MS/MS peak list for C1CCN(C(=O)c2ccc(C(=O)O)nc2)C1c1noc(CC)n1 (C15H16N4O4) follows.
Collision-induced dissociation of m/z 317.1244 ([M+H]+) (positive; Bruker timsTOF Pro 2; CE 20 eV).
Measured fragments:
m/z       Relative  label
=============================
106.029   4         C6H4NO+
132.045   8         C8H6NO+
150.019   94        C7H4NO3+
160.039   11        C9H6NO2+
162.055   18
188.071   5         C11H10NO2+
194.093   14        C9H12N3O2+
202.062   39
219.077   80        C11H11N2O3+
271.120   37        C14H15N4O2+
299.115   49        C15H15N4O3+
317.125   100       C15H17N4O4+
Ion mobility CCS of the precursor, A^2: 174.1
